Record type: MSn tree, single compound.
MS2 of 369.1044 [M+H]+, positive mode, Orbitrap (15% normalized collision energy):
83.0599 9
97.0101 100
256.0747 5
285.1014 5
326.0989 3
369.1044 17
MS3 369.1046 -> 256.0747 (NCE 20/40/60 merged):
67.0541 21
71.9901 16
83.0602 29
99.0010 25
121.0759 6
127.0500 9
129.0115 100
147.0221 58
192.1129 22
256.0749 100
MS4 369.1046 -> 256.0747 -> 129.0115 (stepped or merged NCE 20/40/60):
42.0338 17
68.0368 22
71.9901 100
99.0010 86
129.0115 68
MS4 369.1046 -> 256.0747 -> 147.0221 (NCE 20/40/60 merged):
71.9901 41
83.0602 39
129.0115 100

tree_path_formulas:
C15H21N4O3S2+ -(C5H7NS)-> C10H14N3O3S+ -(C6H9NO2)-> C4H5N2OS+
C15H21N4O3S2+ -(C5H7NS)-> C10H14N3O3S+ -(C6H7NO)-> C4H7N2O2S+
formula: C15H20N4O3S2
smiles: Cn1ccnc1S(=O)(=O)C1CCN(C(=O)NCc2cccs2)CC1
